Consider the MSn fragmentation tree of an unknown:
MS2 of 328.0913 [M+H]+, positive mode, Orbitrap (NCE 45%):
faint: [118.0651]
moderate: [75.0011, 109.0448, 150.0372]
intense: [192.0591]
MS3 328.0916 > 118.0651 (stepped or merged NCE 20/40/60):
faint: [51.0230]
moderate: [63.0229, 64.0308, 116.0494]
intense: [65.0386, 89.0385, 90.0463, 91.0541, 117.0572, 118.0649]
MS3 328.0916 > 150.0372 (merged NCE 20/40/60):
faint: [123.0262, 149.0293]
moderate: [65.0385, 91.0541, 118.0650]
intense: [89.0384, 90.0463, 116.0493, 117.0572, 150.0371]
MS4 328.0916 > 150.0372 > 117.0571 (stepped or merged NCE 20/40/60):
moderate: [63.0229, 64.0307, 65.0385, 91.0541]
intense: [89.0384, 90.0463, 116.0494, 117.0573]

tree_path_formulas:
C17H15FN3OS+ -(C9H7FN2OS)-> C8H8N+
FORMULA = C17H14FN3OS
SMILES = Cc1ccccc1-c1nnc(NC(=O)Cc2ccc(F)cc2)s1
